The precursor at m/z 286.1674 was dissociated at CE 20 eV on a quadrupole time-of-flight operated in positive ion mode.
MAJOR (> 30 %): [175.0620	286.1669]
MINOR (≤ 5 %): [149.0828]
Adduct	[M+H]+
Neutral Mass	285.1590
Formula	C15H19N5O
Groups	urea; pyridine
Smiles	Cc1nc2ccc(NC(=O)NCC3(C4CC4)CC3)cn2n1
